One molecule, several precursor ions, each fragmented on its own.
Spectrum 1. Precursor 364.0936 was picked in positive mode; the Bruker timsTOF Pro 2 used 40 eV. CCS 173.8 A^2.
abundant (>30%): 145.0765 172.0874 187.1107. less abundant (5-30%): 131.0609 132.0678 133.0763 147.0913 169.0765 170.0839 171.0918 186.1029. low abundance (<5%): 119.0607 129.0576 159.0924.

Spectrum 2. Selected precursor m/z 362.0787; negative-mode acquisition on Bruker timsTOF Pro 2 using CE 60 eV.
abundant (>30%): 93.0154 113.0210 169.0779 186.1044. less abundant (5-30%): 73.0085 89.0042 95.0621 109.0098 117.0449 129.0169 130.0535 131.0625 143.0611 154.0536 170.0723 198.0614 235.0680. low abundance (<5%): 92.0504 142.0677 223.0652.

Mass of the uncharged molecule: 363.0863 from 364.0936 as [M+H]+; 363.0860 from 362.0787 as [M-H]-.
FORMULA	C17H15F2N3O2S
FRAGMENTS	from the [M-H]- precursor, 170.0723 C10H8N3-, 154.0536 C10H6N2-, 113.0210 C6H3F2-, 92.0504 C6H6N-, 73.0085 C6H-
SMILES	Cc1cc(C)n(-c2ccccc2NS(=O)(=O)c2cc(F)ccc2F)n1
